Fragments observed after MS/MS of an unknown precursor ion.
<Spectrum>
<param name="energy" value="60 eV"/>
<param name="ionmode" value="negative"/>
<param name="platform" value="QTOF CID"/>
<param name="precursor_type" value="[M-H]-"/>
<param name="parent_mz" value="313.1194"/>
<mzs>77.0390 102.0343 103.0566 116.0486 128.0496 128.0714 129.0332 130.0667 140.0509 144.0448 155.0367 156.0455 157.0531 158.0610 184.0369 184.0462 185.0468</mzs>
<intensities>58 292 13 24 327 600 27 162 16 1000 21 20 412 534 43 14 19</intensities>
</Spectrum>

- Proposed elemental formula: C17H18N2O4
- Structure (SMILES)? O=C(O)C1CCCN(C(=O)Cn2ccc(=O)c3ccccc32)C1
